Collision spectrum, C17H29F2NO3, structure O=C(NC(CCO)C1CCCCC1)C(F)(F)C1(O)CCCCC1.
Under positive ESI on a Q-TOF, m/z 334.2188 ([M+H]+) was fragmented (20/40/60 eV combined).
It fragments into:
BIG PEAKS (>30%): 81.071 [C6H9+] 123.117 [C9H15+] 139.056 [C8H8FO+] 156.082 [C8H11FNO+] 176.089 [C8H12F2NO+] 296.203 316.209 [C17H28F2NO2+] 334.220 [C17H30F2NO3+]. MID-SIZE PEAKS (5-30%): 67.055 [C5H7+] 79.055 91.055 95.086 [C7H11+] 109.045 [C4H7F2O+] 141.128 [C9H17O+] 194.099 [C8H14F2NO2+] 298.198 [C17H26F2NO+].
CCS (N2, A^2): 178.1
